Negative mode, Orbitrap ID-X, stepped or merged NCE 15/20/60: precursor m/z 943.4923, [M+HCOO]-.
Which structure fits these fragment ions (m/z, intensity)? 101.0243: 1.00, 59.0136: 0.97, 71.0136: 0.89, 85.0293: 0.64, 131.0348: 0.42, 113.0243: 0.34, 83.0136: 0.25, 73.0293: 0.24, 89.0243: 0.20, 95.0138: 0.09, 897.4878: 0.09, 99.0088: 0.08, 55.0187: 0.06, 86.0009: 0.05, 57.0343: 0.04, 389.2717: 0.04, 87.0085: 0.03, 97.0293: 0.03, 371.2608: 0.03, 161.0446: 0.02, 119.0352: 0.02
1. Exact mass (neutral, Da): 898.4926
2. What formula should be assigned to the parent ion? C47H75O19-
3. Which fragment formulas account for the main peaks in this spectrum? 131.0348 C5H7O4-, 113.0243 C5H5O3-, 101.0243 C4H5O3-, 85.0293 C4H5O2-, 83.0136 C4H3O2-, 73.0293 C3H5O2-, 71.0136 C3H3O2-, 59.0136 C2H3O2-
4. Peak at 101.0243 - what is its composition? C4H5O3-
5. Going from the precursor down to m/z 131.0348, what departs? C42H68O15
6. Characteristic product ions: 113.0243 = hexuronic-acid or hexose ring fragment, 59.0136 = acetate or sugar cross-ring ion
7. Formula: C46H74O17
8. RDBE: 10
9. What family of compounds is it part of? Prenol lipids
10. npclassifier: Terpenoids; Triterpenoids
11. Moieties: alcohol; glycoside; steroid-type tetracycle
12. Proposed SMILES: CC(C)=CC1COC23CC4(CO2)C(CCC2C5(C)CCC(OC6OCC(O)C(OC7OC(CO)C(O)C(O)C7O)C6OC6OC(CO)C(O)C6O)C(C)(C)C5CCC24C)C3C1(C)O
13. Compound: Bacopasaponin C
